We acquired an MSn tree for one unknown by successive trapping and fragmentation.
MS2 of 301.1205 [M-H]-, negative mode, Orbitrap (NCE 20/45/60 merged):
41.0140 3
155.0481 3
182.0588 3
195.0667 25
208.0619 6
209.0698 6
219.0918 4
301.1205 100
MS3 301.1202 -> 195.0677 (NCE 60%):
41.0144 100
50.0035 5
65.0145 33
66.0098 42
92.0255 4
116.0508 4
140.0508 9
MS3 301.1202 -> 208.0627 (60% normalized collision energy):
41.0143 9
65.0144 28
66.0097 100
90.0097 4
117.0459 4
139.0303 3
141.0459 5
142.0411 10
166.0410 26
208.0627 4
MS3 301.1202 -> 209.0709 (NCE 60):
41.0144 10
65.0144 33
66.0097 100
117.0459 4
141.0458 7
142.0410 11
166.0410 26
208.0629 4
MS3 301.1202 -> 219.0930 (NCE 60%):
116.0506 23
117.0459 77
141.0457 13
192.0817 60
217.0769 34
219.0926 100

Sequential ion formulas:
C17H13N6- -(C6H6N2)-> C11H7N4-
C17H13N6- -(C6H7N)-> C11H6N5-
C17H13N6- -(C6H6N)-> C11H7N5-
Q: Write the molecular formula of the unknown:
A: C17H14N6
Q: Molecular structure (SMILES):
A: c1ccc(-c2cc(NCc3cccnc3)n3ncnc3n2)cc1
